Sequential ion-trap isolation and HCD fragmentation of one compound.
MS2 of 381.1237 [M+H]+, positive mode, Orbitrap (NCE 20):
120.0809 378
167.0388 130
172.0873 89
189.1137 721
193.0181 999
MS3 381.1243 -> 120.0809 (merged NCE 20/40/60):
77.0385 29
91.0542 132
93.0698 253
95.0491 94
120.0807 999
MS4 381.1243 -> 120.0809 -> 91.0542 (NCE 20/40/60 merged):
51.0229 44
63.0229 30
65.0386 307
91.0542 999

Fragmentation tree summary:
C17H17N8OS+ -(C9H7N7OS)-> C8H10N+ -(CH3N)-> C7H7+
- Formula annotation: C17H16N8OS
- Annotation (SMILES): O=C(NCc1ccccc1Cn1cncn1)Nc1cn[nH]c1-c1nccs1
